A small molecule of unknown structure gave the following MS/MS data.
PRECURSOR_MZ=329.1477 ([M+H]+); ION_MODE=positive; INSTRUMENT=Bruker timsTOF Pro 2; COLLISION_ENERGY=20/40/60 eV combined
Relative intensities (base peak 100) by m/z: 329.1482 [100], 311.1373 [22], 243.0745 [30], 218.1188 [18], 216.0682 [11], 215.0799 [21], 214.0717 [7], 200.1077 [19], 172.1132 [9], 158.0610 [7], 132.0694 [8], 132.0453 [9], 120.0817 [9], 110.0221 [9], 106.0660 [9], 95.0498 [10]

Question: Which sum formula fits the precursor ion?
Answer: C16H20F3N2O2+
Question: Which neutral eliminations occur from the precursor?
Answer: H2O (water) to 311.1373
Question: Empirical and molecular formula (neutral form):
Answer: C16H19F3N2O2
Question: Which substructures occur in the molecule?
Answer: amide; alcohol; tertiary amine; benzene ring; trifluoromethyl
Question: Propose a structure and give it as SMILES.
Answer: O=C(Nc1cccc2c1CN(CC(F)(F)F)C2)C1(O)CCCC1
